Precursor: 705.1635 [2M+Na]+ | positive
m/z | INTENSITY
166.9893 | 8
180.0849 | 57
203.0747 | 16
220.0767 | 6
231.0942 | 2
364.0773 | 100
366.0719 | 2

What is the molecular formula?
C14H19N3O3S2
For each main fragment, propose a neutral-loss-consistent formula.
166.9893 C4H4N2NaO2S+
SMILES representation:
Cc1nc(CS(=O)(=O)Cc2csc(C3CCCCC3)n2)no1
Which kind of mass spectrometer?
Bruker timsTOF Pro 2
Which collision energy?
60 eV
CCS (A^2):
246.1
